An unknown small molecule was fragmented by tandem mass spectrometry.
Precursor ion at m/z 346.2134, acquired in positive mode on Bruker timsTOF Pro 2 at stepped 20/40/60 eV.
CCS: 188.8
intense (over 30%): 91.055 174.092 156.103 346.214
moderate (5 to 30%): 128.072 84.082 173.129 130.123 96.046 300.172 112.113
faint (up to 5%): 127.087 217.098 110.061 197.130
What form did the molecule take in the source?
[M+H]+
Neutral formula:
C19H27N3O3
Deduced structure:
c1ccccc1CN1CC(NC(=O)N2CCC(OCC)CC2)CC1=O
